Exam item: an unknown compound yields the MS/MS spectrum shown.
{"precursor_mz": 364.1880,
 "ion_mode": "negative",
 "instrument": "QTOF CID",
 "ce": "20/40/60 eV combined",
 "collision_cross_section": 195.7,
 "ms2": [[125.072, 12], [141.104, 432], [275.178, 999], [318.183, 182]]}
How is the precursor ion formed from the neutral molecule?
[M+HCOO]-
List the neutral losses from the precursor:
CH2O2 (formic acid from the adduct) to 318.183
Neutral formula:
C17H25N3O3
What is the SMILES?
CCCC(NC(N)=O)C(=O)NC1CC(c2cccc(OC)c2)C1
